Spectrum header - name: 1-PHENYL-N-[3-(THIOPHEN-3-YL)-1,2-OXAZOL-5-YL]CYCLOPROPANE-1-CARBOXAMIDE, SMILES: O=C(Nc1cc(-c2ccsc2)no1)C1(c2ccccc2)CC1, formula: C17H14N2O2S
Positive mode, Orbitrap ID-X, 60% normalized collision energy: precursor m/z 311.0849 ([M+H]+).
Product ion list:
[{117.0694, 100} [C9H9+];{115.0539, 28} [C9H7+];{91.0538, 9} [C7H7+];{158.9759, 4}]
